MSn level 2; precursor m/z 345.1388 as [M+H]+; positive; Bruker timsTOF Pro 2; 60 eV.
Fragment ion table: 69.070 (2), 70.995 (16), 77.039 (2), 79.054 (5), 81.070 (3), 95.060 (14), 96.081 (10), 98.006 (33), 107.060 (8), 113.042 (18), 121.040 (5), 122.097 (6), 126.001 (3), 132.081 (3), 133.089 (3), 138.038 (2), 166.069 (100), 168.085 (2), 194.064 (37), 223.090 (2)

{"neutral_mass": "344.1307", "precursor_ion": "C17H21N4O2S+", "fragments": "194.064 C10H12NOS+, 166.069 C9H12NS+, 98.006 C4H4NS+", "formula": "C17H20N4O2S", "rdbe": "10", "groups": "amide; pyridine; thiazole", "smiles": "Cc1nc(C2CCCC2)sc1C(=O)NCC(=O)Nc1cccnc1", "name": "2-[(2-cyclopentyl-4-methyl-1,3-thiazol-5-yl)formamido]-N-(pyridin-3-yl)acetamide"}
